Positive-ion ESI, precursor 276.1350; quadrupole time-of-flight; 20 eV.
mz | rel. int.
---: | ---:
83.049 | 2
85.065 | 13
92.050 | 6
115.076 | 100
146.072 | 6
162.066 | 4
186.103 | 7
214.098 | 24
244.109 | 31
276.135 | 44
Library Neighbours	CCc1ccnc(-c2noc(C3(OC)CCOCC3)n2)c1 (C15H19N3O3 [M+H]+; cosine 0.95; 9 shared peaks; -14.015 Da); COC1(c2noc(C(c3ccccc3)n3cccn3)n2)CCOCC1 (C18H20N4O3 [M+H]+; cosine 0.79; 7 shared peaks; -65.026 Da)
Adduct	[M+H]+
Neutral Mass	275.1270
Formula	C14H17N3O3
Precursor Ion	C14H18N3O3+
Smiles	COC1(c2nc(-c3cccc(C)n3)no2)CCOCC1
Name	2-[5-(4-methoxyoxan-4-yl)-1,2,4-oxadiazol-3-yl]-6-methylpyridine
